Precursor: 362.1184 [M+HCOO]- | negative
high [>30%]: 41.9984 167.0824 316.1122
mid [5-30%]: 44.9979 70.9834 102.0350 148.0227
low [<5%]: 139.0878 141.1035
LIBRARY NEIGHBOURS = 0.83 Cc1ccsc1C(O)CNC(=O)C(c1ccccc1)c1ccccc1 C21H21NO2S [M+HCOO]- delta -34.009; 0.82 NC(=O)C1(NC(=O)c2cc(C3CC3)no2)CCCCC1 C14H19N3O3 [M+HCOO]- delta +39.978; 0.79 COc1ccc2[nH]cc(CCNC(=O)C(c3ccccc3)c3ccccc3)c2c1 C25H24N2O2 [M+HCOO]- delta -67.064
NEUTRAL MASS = 317.1198
CANDIDATE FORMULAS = C12H22ClF2NO4 (-1.1 ppm), C16H19N3O2S (+1.3 ppm), C8H23N5O4S2 (+3.3 ppm), C13H17F6NO (-3.9 ppm); 23 CHNOPSFCl formulas within 5 ppm
FORMULA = C16H19N3O2S
FRAGMENTS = 316.1122 C16H18N3O2S-, 167.0824 C8H11N2O2-, 41.9984 CNO-
NEUTRAL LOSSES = CH2O2 (formic acid from the adduct) to 316.1122
DIAGNOSTIC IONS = 41.9984 = cyanate
GROUPS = amide, benzene ring
SMILES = NC(=O)C1CCCCC1NC(=O)Cc1nsc2ccccc12
INSTRUMENT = Orbitrap ID-X, MSn scans merged into one pseudo-MS2
COLLISION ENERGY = NCE 15/20/40/60 merged
